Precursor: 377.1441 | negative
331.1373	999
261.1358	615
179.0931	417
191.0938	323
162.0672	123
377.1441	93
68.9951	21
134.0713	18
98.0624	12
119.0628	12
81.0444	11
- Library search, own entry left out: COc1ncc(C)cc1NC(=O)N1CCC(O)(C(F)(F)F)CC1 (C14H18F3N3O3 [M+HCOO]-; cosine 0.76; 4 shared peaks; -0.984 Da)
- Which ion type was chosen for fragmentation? [M+HCOO]-
- Candidate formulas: C14H19F3N4O2 (-0.3 ppm), C11H26ClFN4O2S (+3.0 ppm), C17H18F2N4O (+3.1 ppm), C13H24ClF3N2O2 (-5.9 ppm), C8H22ClFN8O3 (-8.6 ppm); 49 CHNOPSFCl formulas within 10 ppm
- What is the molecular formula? C14H19F3N4O2
- What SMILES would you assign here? O=C(NC1CCc2[nH]ncc2C1)N1CCC(O)(C(F)(F)F)CC1
- Which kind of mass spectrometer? Bruker timsTOF Pro 2
- Which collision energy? 20/40/60 eV combined
- CCS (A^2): 185.8
